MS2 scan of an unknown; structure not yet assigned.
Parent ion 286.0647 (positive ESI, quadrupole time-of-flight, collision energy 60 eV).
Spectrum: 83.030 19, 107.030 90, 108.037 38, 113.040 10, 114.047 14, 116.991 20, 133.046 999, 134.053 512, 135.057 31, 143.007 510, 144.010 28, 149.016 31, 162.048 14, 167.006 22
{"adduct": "[M+H]+", "formula": "C13H13ClFNO3", "groups": "carboxylic acid; amide; benzene ring; aryl fluoride; aryl chloride", "smiles": "CN(CC(=O)O)C(=O)C1CC1c1c(F)cccc1Cl"}
